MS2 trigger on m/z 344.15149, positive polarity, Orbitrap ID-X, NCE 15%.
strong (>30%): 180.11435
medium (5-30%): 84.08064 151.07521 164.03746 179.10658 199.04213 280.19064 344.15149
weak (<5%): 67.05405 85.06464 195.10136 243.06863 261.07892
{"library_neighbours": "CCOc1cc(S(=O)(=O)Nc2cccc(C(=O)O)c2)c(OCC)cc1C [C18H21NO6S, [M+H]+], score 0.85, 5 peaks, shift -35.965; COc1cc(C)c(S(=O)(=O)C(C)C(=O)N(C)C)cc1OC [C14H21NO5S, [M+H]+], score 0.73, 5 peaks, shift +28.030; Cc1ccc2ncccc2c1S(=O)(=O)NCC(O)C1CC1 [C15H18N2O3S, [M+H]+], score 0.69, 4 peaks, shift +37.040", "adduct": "[M+H]+", "formula": "C16H25NO5S", "smiles": "CCOc1cc(S(=O)(=O)NCC2CCCO2)c(OCC)cc1C"}
